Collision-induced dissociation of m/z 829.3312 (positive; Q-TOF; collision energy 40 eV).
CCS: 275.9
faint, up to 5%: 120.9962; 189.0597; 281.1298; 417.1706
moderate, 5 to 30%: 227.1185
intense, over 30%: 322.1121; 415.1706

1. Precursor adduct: [2M+H]+
2. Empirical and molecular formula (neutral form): C22H26N2O4S
3. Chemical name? 3-[3-(cyclopentanesulfonyl)propanamido]-4-methyl-N-phenylbenzamide
4. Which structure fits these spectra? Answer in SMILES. Cc1ccc(C(=O)Nc2ccccc2)cc1NC(=O)CCS(=O)(=O)C1CCCC1
